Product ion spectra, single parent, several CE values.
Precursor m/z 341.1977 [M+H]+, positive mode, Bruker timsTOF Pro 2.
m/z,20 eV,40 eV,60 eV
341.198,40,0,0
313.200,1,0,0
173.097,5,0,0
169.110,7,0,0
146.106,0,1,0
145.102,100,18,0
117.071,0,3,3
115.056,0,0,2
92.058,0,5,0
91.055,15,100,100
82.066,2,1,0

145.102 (C11H13+) rules the low-energy spectrum, and 91.055 (C7H7+) rules the high-energy one.
{"formula": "C19H24N4O2", "smiles": "O=C(N1CCC(O)(Cn2ccnn2)C1)C1(Cc2ccccc2)CCC1", "name": "1-(1-benzylcyclobutanecarbonyl)-3-[(1H-1,2,3-triazol-1-yl)methyl]pyrrolidin-3-ol"}
